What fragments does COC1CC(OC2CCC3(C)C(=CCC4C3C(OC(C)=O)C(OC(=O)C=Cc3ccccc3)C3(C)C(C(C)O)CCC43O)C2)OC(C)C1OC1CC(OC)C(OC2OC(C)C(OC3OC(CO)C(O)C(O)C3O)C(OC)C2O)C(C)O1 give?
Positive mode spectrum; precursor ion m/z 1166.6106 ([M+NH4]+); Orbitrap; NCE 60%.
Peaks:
   ProductMz     Relative   Annotation
--------------------------------------
     67.0539           32        C5H7+
     69.0332           43       C4H5O+
     71.0488           20       C4H7O+
     79.0539           27        C6H7+
     83.0488           20       C5H7O+
     85.0281           42      C4H5O2+
     85.0644           23       C5H9O+
     87.0434           25      C4H7O2+
     95.0489          100
     97.0645           96
